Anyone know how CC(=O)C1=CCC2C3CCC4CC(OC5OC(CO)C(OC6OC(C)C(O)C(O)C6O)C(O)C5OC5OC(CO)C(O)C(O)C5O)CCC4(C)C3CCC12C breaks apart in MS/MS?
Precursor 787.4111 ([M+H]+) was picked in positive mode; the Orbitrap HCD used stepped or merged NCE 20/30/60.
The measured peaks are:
Medium [5–30 %]: 83.0489, 145.0494
Large [> 30 %]: 71.0489, 85.0282, 129.0544, 147.0652, 309.1181, 317.2481
